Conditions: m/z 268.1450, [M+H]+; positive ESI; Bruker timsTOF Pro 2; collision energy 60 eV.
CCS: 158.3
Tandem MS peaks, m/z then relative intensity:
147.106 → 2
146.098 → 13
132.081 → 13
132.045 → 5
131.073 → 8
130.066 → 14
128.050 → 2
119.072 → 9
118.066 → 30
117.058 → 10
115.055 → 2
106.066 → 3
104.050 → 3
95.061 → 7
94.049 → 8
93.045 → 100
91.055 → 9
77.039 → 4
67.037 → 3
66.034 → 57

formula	C16H17N3O
smiles	Cc1cnc(C(=O)N2CCCCc3ccccc32)cn1
name	1-(5-methylpyrazine-2-carbonyl)-2,3,4,5-tetrahydro-1H-1-benzazepine
